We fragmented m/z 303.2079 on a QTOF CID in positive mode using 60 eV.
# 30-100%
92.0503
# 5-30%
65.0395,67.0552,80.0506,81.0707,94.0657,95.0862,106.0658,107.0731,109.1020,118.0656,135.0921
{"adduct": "[M+H]+", "formula": "C18H26N2O2", "smiles": "c1cccc(CN(CCOC)C(=O)CC2CC3CCC2C3)n1"}
